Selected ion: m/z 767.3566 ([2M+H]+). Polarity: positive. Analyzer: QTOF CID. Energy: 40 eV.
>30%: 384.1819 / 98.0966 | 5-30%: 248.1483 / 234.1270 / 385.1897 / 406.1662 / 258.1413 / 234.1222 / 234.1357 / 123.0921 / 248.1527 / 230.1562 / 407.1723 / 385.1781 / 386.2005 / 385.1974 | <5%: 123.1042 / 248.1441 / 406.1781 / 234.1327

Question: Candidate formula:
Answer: C20H22FN5O2
Question: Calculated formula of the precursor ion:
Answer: C40H45F2N10O4+
Question: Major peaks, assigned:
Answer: 123.0921 C7H11N2+; 98.0966 C6H12N+
Question: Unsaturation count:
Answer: 12
Question: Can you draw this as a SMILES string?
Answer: Cn1cc(-c2nc(C3CCCCCN3C(=O)Cc3ccccc3F)no2)cn1
Question: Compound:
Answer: 2-(2-fluorophenyl)-1-{2-[5-(1-methyl-1H-pyrazol-4-yl)-1,2,4-oxadiazol-3-yl]azepan-1-yl}ethan-1-one
